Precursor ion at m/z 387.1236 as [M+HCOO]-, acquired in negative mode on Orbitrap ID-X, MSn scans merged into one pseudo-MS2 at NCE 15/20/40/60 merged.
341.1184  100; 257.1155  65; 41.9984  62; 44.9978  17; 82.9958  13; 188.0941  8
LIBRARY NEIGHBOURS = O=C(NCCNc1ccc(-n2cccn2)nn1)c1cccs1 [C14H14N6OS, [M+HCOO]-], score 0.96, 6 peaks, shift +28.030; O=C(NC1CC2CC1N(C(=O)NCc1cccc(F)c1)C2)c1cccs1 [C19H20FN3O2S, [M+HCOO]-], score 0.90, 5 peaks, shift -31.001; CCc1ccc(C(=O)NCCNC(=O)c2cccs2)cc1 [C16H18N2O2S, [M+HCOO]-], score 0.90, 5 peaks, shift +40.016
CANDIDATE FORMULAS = C16H18N6OS (-2.6 ppm), C8H20ClFN10S (-3.4 ppm), C12H21ClF2N4O3 (-4.8 ppm); 39 CHNOPSFCl formulas within 5 ppm
FORMULA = C16H18N6OS
GROUPS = amide; thiophene; pyrazole
SMILES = Cc1cc(C)n(-c2ccc(NCCNC(=O)c3cccs3)nn2)n1
NAME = N-(2-((6-(3,5-dimethyl-1H-pyrazol-1-yl)pyridazin-3-yl)amino)ethyl)thiophene-2-carboxamide
